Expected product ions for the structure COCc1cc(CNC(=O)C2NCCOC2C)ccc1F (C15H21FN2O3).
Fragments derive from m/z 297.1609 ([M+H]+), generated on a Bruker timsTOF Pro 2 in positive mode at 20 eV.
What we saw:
strong (>30%): 100.076 [C5H10NO+] 123.061 [C8H8F+] 153.072 [C9H10FO+] 265.136 [C14H18FN2O2+]
medium (5-30%): 220.114 [C13H15FNO+] 297.162 [C15H22FN2O3+]
